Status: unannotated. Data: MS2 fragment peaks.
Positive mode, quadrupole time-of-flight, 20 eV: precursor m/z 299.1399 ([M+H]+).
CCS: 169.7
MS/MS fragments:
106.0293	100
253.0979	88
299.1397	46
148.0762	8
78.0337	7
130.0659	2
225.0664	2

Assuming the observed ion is [M+H]+, M is 299.1399 - 1.0073 = 298.1326 Da.
The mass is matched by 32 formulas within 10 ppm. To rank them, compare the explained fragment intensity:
C10H18N8OS +0.7 ppm, 100%
C17H18N2O3 +3.0 ppm, 100%
C12H19ClN6O +5.8 ppm, 100%
C11H19N6O2P +6.4 ppm, 100%
C10H15FN8O2 +8.1 ppm, 100%
Equal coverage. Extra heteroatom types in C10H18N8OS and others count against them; C17H18N2O3 stands (+3.0 ppm, RDBE 10).
Diagnostic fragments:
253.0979 C15H13N2O2+, loss of ethanol (C2H6O)
148.0762 C9H10NO+, loss of C8H9NO2
106.0293 C6H4NO+, loss of C11H15NO2
78.0337 C5H4N+, loss of C12H15NO3
Assign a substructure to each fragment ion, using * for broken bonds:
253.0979 *C(=O)c1ccccc1N(CC)C(=O)c1cccnc1
106.0293 *C(=O)c1cccnc1
78.0337 *c1cccnc1
The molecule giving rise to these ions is CCOC(=O)c1ccccc1N(CC)C(=O)c1cccnc1 (C17H18N2O3).
